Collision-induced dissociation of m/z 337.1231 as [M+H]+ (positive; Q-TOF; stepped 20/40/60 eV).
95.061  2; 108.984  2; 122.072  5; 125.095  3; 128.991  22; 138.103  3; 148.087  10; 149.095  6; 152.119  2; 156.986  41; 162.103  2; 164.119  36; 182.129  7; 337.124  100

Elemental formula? C16H18ClFN4O
Fragment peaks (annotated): 164.119 C9H14N3+; 156.986 C7H3ClFO+; 148.087 C8H10N3+; 138.103 C7H12N3+; 128.991 C6H3ClF+; 122.072 C6H8N3+
Groups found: amide; benzene ring; aryl fluoride; aryl chloride
Q: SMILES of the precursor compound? Clc1cc(F)cc(C(=O)NC2CCc3nc(C(C)C)nn3C2)c1
